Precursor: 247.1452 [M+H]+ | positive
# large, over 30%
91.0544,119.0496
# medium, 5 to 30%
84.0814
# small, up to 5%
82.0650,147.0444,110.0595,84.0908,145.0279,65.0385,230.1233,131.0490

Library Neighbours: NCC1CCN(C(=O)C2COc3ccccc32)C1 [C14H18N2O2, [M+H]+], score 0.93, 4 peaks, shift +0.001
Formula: C14H18N2O2
Fragments: 119.0496 C8H7O+; 91.0544 C7H7+; 84.0814 C5H10N+
Diagnostic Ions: 91.0544 = benzyl/tropylium, 84.0814 = tetrahydropyridinium (piperidine type)
Smiles: NC1CCN(C(=O)C2Cc3ccccc3O2)CC1
Instrument: Bruker timsTOF Pro 2
Collision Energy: 40 eV
Ccs: 155.9
